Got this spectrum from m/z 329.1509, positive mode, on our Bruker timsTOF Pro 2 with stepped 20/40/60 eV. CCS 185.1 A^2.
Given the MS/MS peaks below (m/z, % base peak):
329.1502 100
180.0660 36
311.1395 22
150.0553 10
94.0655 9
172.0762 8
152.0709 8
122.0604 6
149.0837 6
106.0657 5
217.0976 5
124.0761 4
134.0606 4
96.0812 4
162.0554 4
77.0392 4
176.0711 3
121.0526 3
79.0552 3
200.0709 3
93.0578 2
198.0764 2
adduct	[M+H]+
neutral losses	H2O (water) to 311.1395
formula	C18H20N2O4
name	N-(3,4-dihydro-2H-1-benzopyran-6-yl)-2-(oxan-4-yl)-1,3-oxazole-4-carboxamide
smiles	c1c(NC(=O)c2coc(C3CCOCC3)n2)ccc2c1CCCO2
